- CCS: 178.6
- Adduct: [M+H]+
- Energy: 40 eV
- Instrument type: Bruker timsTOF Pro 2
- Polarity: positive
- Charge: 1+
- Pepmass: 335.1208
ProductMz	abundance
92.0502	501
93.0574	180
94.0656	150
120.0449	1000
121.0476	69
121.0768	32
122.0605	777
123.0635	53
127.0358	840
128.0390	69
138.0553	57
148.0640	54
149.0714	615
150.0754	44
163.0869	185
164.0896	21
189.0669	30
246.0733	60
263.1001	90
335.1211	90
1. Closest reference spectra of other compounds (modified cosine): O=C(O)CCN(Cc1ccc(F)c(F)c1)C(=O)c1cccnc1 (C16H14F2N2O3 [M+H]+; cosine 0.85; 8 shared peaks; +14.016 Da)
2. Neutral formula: C17H16F2N2O3
3. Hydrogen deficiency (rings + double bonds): 10
4. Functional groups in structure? carboxylic acid, amide, benzene ring, pyridine, aryl fluoride
5. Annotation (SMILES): c1cc(C)ncc1C(=O)N(CCC(=O)O)Cc1ccc(F)c(F)c1
